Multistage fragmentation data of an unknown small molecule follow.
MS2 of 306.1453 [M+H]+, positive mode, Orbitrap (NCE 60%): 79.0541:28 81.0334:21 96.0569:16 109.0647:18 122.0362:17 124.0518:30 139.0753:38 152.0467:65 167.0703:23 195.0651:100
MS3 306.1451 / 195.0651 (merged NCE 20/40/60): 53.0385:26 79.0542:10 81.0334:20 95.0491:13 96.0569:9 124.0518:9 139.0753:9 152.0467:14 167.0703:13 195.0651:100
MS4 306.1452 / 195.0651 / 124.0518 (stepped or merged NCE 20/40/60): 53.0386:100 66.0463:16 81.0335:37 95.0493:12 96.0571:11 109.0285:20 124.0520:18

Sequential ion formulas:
C15H20N3O4+, minus C5H9N3 gives C10H11O4+, minus C3H3O2 gives C7H8O2+
{"formula": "C15H19N3O4", "smiles": "COc1cc(C(=O)Nc2cc(C)nn2C)cc(OC)c1OC"}
